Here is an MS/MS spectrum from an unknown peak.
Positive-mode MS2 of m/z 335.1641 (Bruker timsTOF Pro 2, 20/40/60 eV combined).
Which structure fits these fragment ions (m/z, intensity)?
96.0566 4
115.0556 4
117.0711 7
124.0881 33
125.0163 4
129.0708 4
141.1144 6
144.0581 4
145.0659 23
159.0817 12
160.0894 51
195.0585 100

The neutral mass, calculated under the [M+H]+ assumption, is 335.1641 - 1.0073 = 334.1568 Da.
Within 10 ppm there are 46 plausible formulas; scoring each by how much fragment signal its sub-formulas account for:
C17H23ClN4O +2.3 ppm, 100%
C16H23N4O2P +2.9 ppm, 100%
C18H18N6O +7.8 ppm, 100%
Product-ion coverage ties C17H23ClN4O with C18H18N6O; formula assigned as C17H23ClN4O (+2.3 ppm, RDBE 8).
Assigned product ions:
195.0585 C11H12ClO+, loss of C6H12N4
159.0817 C11H11O+, loss of C6H13ClN4
145.0659 C10H9O+, loss of C7H15ClN4
141.1144 C6H13N4+, loss of C11H11ClO
129.0708 C10H9+, loss of C7H15ClN4O
124.0881 C6H10N3+, loss of C11H14ClNO
117.0711 C9H9+, loss of C8H15ClN4O
Structure: c1cc(Cl)c2c(c1OC)CCCC2NCc1nn(CC)nc1C (C17H23ClN4O).
